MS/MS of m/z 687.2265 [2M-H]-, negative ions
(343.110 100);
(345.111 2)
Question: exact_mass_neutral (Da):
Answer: 344.1172
Question: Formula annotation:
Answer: C18H17FN2O4
Question: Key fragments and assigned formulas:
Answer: 343.110 C18H16FN2O4-
Question: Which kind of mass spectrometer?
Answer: Bruker timsTOF Pro 2
Question: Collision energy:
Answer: 20 eV
Question: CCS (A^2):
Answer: 251.0
